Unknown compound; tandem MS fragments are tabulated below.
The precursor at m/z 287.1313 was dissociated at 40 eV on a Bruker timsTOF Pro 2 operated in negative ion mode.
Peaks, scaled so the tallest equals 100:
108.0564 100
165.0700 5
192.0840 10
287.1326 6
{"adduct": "[M-H]-", "formula": "C15H17FN4O", "smiles": "Cc1cc(C(=O)N2CCC(c3nnc[nH]3)C2)cc(C)c1F"}
